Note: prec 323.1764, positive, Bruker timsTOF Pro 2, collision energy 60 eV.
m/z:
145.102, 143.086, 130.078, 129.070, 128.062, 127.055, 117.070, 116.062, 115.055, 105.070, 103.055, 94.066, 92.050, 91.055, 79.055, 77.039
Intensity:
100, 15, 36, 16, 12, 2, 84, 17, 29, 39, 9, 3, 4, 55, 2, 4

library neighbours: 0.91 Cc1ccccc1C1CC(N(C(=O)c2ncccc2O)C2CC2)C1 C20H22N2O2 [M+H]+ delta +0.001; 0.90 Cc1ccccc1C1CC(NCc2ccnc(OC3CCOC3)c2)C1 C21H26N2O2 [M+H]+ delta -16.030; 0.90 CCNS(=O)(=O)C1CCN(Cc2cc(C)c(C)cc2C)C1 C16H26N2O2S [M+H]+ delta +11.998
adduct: [M+H]+
candidate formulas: C13H22N8S (+1.0 ppm), C11H24FN6O2P (+2.7 ppm), C20H22N2O2 (+3.1 ppm), C15H22F4N2O (+7.1 ppm); 28 CHNOPSFCl formulas within 10 ppm
formula: C20H22N2O2
diagnostic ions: 91.055 = benzyl/tropylium, 77.039 = phenyl
groups: amide; benzene ring
smiles: O=C(NC)c1cccc(NC(=O)C2(C)CCCc3ccccc32)c1
name: 1-methyl-N-[3-(methylcarbamoyl)phenyl]-1,2,3,4-tetrahydronaphthalene-1-carboxamide
